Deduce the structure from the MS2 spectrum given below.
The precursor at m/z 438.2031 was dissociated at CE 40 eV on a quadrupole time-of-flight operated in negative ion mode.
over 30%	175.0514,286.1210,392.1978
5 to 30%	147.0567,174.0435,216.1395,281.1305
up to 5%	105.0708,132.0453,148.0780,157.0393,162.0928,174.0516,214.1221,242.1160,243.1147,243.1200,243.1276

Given [M+HCOO]-, one obtains M = 438.2031 - 44.9982 = 393.2049 Da.
10 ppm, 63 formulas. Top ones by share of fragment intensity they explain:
C21H29F2N3S -0.3 ppm, 100%
C23H27N3O3 -0.9 ppm, 100%
C17H28N7O2P +1.7 ppm, 100%
C19H23N9O +6.0 ppm, 100%
Although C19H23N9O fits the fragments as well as C23H27N3O3 does, the formula is C23H27N3O3 (-0.9 ppm, RDBE 12).
Fragment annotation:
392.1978 C23H26N3O3-, loss of formic acid from the adduct (CH2O2)
286.1210 C15H16N3O3-, loss of C9H12O2
216.1395 C14H18NO-, loss of C10H10N2O4
175.0514 C9H7N2O2-, loss of C15H21NO3
147.0567 C8H7N2O-, loss of C16H21NO4
All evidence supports C23H27N3O3 with the connectivity Cc1cc(C)cc(C(=O)N2CCCCC2C(=O)NCc2cccc(C(N)=O)c2)c1.
